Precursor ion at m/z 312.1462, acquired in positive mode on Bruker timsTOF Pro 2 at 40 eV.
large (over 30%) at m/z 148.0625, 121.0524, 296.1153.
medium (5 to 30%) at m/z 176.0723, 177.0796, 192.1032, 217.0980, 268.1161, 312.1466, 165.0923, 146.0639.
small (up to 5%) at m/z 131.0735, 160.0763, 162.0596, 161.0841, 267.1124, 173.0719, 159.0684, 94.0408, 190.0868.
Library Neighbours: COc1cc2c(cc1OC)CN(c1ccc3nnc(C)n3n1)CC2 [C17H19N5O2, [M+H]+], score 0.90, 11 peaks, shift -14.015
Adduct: [M+H]+
Candidate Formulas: C8H19ClFN9O (+1.3 ppm), C16H17N5O2 (+2.2 ppm), C14H22N3O3P (-3.1 ppm), C16H25NOS2 (+3.8 ppm), C13H21N5O2S (-8.6 ppm); 28 CHNOPSFCl formulas within 10 ppm
Formula: C16H17N5O2
Precursor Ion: C16H18N5O2+
Fragments: 296.1153 C15H14N5O2+, 192.1032 C11H14NO2+, 176.0723 C10H10NO2+, 148.0625 C6H6N5+, 121.0524 C5H5N4+
Name: 6,7-dimethoxy-2-{[1,2,4]triazolo[4,3-b]pyridazin-6-yl}-1,2,3,4-tetrahydroisoquinoline
Smiles: COc1cc2c(cc1OC)CN(c1ccc3nncn3n1)CC2
